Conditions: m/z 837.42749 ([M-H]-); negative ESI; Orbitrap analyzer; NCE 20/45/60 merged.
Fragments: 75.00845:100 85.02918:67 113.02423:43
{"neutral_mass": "838.4351", "precursor_ion": "C43H65O16-", "formula": "C43H66O16", "np_class": "Terpenoids > Triterpenoids > Oleanane triterpenoids", "smiles": "COC(=O)C1(C)CCC2(C(=O)OC3OC(CO)C(O)C(O)C3O)CCC3(C)C(=CCC4C5(C)CCC(OC6OC(C(=O)O)C(O)C(O)C6O)C(C)(C)C5CCC43C)C2C1"}
